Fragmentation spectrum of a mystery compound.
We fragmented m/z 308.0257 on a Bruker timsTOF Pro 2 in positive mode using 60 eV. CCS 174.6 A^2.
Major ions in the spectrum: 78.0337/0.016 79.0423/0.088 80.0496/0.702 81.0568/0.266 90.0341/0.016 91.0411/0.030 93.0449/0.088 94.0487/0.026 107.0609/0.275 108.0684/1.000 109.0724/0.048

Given [M+H]+, one obtains M = 308.0257 - 1.0073 = 307.0184 Da.
Mass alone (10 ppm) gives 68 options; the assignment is C13H10ClN3O2S, error +0.6 ppm, RDBE 10.
My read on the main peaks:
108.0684 C6H8N2+, loss of C7H3ClNO2S
107.0609 C6H7N2+, loss of C7H4ClNO2S
93.0449 C5H5N2+, loss of C8H6ClNO2S
80.0496 C5H6N+, loss of C8H5ClN2O2S
79.0423 C5H5N+, loss of C8H6ClN2O2S
Portions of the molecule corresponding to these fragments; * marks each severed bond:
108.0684 *Nc1ccncc1C
107.0609 *Nc1ccncc1C
93.0449 *Nc1ccncc1*
80.0496 *c1ccncc1*
Identification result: 3-chloro-4-cyano-N-(3-methylpyridin-4-yl)benzene-1-sulfonamide (C13H10ClN3O2S) with SMILES c1(C#N)ccc(S(=O)(=O)Nc2ccncc2C)cc1Cl.
